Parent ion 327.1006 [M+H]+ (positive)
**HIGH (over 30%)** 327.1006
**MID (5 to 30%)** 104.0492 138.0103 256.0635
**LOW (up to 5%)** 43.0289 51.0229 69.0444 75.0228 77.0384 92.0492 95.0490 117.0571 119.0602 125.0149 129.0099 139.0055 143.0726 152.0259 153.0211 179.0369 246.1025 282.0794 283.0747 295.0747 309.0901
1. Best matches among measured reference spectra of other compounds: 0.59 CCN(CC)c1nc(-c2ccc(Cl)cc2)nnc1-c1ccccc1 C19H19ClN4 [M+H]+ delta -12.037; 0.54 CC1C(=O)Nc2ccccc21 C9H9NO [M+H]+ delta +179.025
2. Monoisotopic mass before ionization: 326.0934
3. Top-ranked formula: C17H15ClN4O
4. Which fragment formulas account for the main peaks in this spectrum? 309.0901 C17H14ClN4+; 295.0747 C16H12ClN4+; 283.0747 C15H12ClN4+; 77.0384 C6H5+; 75.0228 C6H3+
5. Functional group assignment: alcohol; benzene ring; aryl chloride
6. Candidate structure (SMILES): OCCNc1nc(-c2ccccc2)nnc1-c1ccc(Cl)cc1
7. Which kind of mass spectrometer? Orbitrap ID-X, MSn scans merged into one pseudo-MS2
8. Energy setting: NCE 15/20/40/60 merged
